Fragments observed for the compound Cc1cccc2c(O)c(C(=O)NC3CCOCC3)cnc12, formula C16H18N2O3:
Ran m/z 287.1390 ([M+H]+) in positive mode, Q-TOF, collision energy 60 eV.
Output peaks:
• 186.0559/33% "C11H8NO2+"
• 185.0724/10% "C11H9N2O+"
• 158.0611/32% "C10H8NO+"
• 142.0660/16% "C10H8N+"
• 130.0661/100% "C9H8N+"
• 128.0503/7% "C9H6N+"
• 118.0656/2% "C8H8N+"
• 115.0548/3%
• 103.0548/47%
• 91.0544/3%
• 77.0391/19% "C6H5+"
